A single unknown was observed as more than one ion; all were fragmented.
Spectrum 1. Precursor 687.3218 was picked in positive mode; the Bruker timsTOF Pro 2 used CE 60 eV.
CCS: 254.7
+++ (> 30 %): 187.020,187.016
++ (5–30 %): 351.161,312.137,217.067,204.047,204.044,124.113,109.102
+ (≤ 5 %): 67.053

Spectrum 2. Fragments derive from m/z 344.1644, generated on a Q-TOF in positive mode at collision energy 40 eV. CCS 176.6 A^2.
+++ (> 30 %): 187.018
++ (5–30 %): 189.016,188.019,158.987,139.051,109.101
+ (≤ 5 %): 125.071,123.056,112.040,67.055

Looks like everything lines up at 343.1573 from 687.3218 as [2M+H]+; 343.1571 from 344.1644 as [M+H]+ neutral.
Q: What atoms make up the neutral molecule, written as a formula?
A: C15H25N3O4S
Q: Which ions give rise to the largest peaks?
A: from the [2M+H]+ precursor, 124.113 C8H14N+, 109.102 C8H13+, 67.053 C5H7+
Q: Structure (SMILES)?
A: COC1CCC(C)(CNS(=O)(=O)c2cnn3c2OCCC3)CC1
